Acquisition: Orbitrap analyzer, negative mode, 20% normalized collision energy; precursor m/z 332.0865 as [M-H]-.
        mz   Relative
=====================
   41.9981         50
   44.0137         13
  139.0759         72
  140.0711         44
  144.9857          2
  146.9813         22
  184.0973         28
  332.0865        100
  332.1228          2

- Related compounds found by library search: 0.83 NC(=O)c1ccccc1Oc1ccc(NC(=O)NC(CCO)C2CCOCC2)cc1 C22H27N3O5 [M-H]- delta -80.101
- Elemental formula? C15H18ClF2NO3
- Indicative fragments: 41.9981 = cyanate
- List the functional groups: amide, alcohol, benzene ring, aryl fluoride, aryl chloride
- SMILES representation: O=C(NC(CCO)C1CCOCC1)c1cc(F)c(F)cc1Cl
